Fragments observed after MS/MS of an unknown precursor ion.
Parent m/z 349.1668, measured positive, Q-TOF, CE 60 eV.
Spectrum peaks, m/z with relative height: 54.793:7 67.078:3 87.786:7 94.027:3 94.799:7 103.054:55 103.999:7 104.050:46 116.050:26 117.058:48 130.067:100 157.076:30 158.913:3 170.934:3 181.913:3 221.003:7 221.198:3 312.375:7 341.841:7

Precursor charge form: [M+H]+. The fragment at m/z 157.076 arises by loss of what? C10H12N2O2. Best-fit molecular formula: C20H20N4O2. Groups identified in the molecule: amide, aniline nitrogen, benzene ring, pyrazole. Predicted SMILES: CNC(=O)C1CN(Cc2ccn(-c3ccccc3)n2)c2ccccc2O1. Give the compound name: N-methyl-4-[(1-phenyl-1H-pyrazol-3-yl)methyl]-3,4-dihydro-2H-1,4-benzoxazine-2-carboxamide.
